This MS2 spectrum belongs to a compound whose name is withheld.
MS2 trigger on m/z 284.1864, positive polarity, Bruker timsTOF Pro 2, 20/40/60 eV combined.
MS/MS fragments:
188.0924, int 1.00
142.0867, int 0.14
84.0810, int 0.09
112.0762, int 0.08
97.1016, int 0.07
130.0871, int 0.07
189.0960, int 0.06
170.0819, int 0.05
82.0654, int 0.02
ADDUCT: [M+H]+
FORMULA: C15H25NO4
SMILES: C(=O)(O)C1CCN(C(=O)COC2CCCCC2C)CC1
